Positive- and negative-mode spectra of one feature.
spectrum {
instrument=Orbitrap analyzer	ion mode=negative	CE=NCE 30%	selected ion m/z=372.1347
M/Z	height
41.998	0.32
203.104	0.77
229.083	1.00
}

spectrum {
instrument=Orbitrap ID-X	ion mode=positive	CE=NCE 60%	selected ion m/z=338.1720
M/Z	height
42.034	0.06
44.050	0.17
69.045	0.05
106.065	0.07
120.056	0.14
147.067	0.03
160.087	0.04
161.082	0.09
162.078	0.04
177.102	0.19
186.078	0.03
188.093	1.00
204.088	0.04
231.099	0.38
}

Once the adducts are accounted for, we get 337.1653 from 372.1347 as [M+Cl]-; 337.1647 from 338.1720 as [M+H]+.
1. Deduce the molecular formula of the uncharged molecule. C17H19N7O
2. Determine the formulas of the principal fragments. from the [M+Cl]- precursor, 229.083 C10H9N6O-, 203.104 C9H11N6-, 41.998 CNO-
3. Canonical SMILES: Cc1ccc(NC(=O)NCCNc2ccc(-n3cccn3)nn2)cc1
4. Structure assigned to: 1-(2-((6-(1H-pyrazol-1-yl)pyridazin-3-yl)amino)ethyl)-3-(p-tolyl)urea
